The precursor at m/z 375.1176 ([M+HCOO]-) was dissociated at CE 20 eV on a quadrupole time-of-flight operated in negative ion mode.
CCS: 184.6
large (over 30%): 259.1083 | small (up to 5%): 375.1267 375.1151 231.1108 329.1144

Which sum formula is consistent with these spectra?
C15H17F3N2O3
Formula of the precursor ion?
C16H18F3N2O5-
Peak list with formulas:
259.1083 C14H15N2O3-
Which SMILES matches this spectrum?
NC(=O)c1ccc(C(=O)N2CCCCC2C(O)C(F)(F)F)cc1
Exam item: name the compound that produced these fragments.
4-[2-(2,2,2-trifluoro-1-hydroxyethyl)piperidine-1-carbonyl]benzamide
